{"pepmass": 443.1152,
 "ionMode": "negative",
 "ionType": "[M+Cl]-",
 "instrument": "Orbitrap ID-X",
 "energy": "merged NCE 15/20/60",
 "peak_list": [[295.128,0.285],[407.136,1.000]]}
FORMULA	C20H25ClN2O5
FRAGMENTS	407.136 C20H24ClN2O5-
RDBE	9
CLASS	Hydropyridines
GROUPS	ester, methoxy, primary amine, benzene ring, aryl chloride
SMILES	CCOC(=O)C1=C(COCCN)NC(C)=C(C(=O)OC)C1c1ccccc1Cl
NAME	Levamlodipine
